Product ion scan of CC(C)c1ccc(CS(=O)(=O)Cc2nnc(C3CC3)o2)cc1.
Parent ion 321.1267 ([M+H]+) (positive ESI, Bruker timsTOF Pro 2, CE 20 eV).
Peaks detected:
m/e: 105.070, 124.064, 133.102, 215.118, 256.158, 257.165, 321.128
intensity: 4, 9, 100, 16, 7, 46, 6
CCS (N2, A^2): 171.1
